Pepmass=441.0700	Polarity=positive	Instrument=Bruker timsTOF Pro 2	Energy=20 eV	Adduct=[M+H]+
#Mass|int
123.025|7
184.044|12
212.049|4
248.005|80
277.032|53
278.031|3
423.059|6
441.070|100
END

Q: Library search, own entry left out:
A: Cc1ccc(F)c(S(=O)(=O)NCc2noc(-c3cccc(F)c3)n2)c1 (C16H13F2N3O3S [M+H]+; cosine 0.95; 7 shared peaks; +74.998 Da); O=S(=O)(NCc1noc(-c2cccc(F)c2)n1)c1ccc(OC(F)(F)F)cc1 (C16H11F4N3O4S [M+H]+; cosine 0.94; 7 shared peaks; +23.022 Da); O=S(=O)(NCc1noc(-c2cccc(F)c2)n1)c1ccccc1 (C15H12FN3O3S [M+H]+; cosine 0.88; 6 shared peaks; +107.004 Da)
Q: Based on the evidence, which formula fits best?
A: C17H17FN4O5S2
Q: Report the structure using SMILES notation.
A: CN(C)S(=O)(=O)c1ccc(S(=O)(=O)NCc2noc(-c3cccc(F)c3)n2)cc1
